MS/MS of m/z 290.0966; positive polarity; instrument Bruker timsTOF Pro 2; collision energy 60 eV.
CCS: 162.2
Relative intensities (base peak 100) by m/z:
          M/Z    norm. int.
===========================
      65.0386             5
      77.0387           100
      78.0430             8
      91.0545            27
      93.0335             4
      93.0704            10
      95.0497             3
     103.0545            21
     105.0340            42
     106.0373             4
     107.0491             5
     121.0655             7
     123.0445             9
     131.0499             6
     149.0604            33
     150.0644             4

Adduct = [M+H]+
Formula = C14H15N3O2S
Precursor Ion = C14H16N3O2S+
Fragments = 149.0604 C9H9O2+, 105.0340 C7H5O+, 103.0545 C8H7+, 91.0545 C7H7+, 77.0387 C6H5+
Diagnostic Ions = 91.0545 = benzyl/tropylium; 77.0387 = phenyl
Smiles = C1COc2cccc(CNc3nc(C4CC4)ns3)c2O1
